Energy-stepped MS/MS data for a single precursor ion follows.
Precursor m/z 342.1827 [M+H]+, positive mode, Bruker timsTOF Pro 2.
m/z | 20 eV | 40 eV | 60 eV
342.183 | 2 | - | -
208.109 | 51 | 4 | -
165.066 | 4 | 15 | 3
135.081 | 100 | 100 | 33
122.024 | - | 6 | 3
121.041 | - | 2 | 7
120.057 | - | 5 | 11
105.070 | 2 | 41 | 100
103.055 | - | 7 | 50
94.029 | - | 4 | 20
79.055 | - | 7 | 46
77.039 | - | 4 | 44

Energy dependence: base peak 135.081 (C9H11O+) at low CE -> 105.070 (C8H9+) at high CE.
- Give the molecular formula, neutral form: C19H23N3O3
- Canonical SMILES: COc1ccccc1C(C)N1CCN(C(=O)c2cccc(=O)[nH]2)CC1
